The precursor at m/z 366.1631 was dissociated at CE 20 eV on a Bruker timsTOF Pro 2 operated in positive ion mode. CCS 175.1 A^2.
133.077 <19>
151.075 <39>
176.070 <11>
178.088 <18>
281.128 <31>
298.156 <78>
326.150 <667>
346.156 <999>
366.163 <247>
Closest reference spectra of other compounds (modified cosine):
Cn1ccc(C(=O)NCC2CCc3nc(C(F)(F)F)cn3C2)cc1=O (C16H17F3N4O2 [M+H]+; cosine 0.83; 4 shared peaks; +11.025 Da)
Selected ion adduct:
[M+H]+
Predicted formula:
C18H21F2N3O3
Which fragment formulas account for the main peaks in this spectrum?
346.156 C18H21FN3O3+, 326.150 C18H20N3O3+, 281.128 C17H17N2O2+, 151.075 C9H11O2+
Structural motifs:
amide; methoxy; benzene ring; pyrazole
Top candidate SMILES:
COc1ccc(CCNC(=O)C2CCCc3[nH]ncc32)cc1OC(F)F
